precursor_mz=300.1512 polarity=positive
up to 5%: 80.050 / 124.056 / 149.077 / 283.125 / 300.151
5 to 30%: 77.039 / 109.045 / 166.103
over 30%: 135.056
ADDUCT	[M+H]+
NEUTRAL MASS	299.1434
CANDIDATE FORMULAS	C19H22ClN (-0.5 ppm), C17H18FN3O (+1.8 ppm), C14H19F2N3O2 (-2.0 ppm), C10H23FN3O4P (+9.7 ppm); 26 CHNOPSFCl formulas within 10 ppm
FORMULA	C17H18FN3O
DIAGNOSTIC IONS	109.045 = fluorobenzyl, 77.039 = phenyl
NAME	N-{1-[(4-fluorophenyl)methyl]cyclopropyl}-1H,4H,5H,6H-cyclopenta[c]pyrazole-3-carboxamide
SMILES	O=C(NC1(Cc2ccc(F)cc2)CC1)c1n[nH]c2c1CCC2
INSTRUMENT	Bruker timsTOF Pro 2
COLLISION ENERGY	stepped 20/40/60 eV
CCS	168.7
